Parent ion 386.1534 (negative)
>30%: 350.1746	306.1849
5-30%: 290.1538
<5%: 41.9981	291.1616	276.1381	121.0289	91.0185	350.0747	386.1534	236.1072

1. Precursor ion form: [M+Cl]-
2. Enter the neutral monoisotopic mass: 351.1834
3. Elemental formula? C22H25NO3
4. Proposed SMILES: CC1(C)CCC(C)(C)c2cc(NC(=O)c3ccc(C(=O)O)cc3)ccc21
5. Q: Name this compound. Tamibarotene
6. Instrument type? Orbitrap ID-X, MSn scans merged into one pseudo-MS2
7. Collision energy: stepped or merged NCE 15/20/40/60
